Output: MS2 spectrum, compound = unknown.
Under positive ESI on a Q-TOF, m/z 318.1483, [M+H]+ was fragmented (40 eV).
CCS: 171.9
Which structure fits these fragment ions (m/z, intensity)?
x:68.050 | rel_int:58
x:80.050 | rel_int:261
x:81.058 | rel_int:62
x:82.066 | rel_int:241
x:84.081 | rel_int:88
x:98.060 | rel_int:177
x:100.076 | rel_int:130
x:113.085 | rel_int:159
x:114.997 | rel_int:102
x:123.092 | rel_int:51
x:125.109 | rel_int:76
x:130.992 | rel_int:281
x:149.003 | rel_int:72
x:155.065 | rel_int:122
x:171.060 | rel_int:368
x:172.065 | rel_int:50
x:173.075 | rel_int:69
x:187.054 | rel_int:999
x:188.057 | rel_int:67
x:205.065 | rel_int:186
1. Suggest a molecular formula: C13H23N3O4S
2. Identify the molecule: [(2S,4S)-4-methoxy-1-{[1-(2-methylpropyl)-1H-imidazol-4-yl]sulfonyl}pyrrolidin-2-yl]methanol
3. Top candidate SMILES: COC1CC(CO)N(S(=O)(=O)c2cn(CC(C)C)cn2)C1
